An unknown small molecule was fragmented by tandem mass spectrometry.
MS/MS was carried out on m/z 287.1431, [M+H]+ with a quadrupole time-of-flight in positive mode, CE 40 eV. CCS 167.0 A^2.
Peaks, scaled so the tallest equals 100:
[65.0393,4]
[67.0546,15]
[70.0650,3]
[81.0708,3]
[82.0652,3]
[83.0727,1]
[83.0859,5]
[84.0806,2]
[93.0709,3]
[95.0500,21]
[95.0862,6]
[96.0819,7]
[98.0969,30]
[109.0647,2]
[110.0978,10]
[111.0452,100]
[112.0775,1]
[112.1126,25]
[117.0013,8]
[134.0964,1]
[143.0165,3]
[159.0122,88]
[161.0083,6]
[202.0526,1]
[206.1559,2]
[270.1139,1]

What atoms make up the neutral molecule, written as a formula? C13H22N2O3S. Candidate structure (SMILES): Cc1cc(S(=O)(=O)N2CCCC(C)C2CN)c(C)o1.
